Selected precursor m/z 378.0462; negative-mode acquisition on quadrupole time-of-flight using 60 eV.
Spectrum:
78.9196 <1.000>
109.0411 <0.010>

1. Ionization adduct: [M-H]-
2. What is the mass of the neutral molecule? 379.0532
3. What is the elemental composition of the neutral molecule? C16H18BrN3O3
4. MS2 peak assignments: 78.9196 Br-
5. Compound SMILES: Cc1noc(C2CCCN(Cc3ccc(C(=O)O)cc3Br)C2)n1
